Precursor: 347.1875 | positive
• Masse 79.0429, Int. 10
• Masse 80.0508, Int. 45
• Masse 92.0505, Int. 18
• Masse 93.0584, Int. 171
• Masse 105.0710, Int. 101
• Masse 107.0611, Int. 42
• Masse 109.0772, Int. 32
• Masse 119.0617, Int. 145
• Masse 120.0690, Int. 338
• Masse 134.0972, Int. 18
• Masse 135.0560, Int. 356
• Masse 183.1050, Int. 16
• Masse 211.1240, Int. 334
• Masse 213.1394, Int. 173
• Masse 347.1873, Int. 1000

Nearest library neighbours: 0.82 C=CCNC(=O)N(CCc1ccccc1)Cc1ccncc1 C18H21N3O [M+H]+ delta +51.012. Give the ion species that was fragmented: [M+H]+. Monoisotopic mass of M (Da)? 346.1794. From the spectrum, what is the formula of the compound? C21H22N4O. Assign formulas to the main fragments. 213.1394 C14H17N2+, 211.1240 C14H15N2+, 135.0560 C7H7N2O+, 120.0690 C7H8N2+, 119.0617 C7H7N2+, 105.0710 C8H9+, 93.0584 C6H7N+, 80.0508 C5H6N+. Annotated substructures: urea; benzene ring; pyridine. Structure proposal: O=C(NCc1ccncc1)N(CCc1ccccc1)Cc1ccncc1. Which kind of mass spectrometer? Bruker timsTOF Pro 2. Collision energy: 20/40/60 eV combined. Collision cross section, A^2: 183.2.
